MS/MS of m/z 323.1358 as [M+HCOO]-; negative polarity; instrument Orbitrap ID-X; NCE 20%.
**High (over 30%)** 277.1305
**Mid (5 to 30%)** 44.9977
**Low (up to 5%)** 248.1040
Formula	C13H18N4O3
Neutral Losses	CH2O2 (formic acid from the adduct) to 277.1305
Smiles	O=C1CC(C(=O)Nc2cnn(CC3CCCO3)c2)CN1
